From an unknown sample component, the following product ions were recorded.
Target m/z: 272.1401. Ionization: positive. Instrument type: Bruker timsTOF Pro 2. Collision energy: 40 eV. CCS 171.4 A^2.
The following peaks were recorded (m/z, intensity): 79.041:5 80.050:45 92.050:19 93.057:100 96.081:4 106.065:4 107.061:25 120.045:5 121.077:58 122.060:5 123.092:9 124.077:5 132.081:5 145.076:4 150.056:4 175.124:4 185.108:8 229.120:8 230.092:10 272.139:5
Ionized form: [M+H]+. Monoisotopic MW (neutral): 271.1321. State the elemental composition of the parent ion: C15H18N3O2+. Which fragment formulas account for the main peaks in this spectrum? 230.092 C12H12N3O2+, 123.092 C7H11N2+, 122.060 C7H8NO+, 121.077 C7H9N2+, 107.061 C6H7N2+, 93.057 C6H7N+, 92.050 C6H6N+, 80.050 C5H6N+. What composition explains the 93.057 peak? C6H7N+. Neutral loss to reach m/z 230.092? C3H6. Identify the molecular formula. C15H17N3O2. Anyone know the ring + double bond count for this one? 9. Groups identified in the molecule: amide; pyridine. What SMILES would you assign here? CN(Cc1ccncc1)C(=O)c1onc2c1CCCC2. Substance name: N-methyl-N-[(pyridin-4-yl)methyl]-4,5,6,7-tetrahydro-2,1-benzoxazole-3-carboxamide.
